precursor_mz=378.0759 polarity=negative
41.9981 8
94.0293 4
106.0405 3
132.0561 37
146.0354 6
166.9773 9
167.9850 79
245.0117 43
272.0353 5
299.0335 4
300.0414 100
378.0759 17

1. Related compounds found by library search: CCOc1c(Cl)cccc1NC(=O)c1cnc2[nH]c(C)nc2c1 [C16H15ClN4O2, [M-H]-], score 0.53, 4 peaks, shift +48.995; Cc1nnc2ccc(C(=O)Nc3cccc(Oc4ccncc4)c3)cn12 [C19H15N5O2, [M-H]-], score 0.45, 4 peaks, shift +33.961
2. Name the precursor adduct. [M-H]-
3. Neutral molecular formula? C19H14ClN5O2
4. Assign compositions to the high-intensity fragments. 300.0414 C14H9ClN4O2-, 245.0117 C12H6ClN2O2-, 167.9850 C7H3ClNO2-, 132.0561 C7H6N3-, 41.9981 CNO-
5. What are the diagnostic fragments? 41.9981 = cyanate
6. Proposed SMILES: Cc1[nH]nc2ncc(C(=O)Nc3ccc(Oc4ccncc4)c(Cl)c3)cc12
7. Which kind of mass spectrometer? Orbitrap ID-X
8. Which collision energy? NCE 45%
